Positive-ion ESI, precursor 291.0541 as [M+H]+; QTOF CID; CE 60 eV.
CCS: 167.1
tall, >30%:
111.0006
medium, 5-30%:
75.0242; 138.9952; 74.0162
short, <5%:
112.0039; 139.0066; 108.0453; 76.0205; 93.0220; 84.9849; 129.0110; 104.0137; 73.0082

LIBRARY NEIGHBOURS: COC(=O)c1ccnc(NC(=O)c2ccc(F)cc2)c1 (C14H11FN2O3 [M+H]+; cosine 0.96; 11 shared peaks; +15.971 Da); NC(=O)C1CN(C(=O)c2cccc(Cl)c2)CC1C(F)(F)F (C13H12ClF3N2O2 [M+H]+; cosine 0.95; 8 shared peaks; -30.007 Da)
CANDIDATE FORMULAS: C12H10N4O3S (-1.9 ppm), C14H11ClN2O3 (+3.5 ppm), C11H15Cl2F3O (+5.6 ppm), C7H5F3N8O2 (-6.7 ppm), C9H17ClF2N2S2 (-7.4 ppm); 60 CHNOPSFCl formulas within 10 ppm
FORMULA: C14H11ClN2O3
SMILES: COC(=O)c1ccnc(NC(=O)c2cccc(Cl)c2)c1
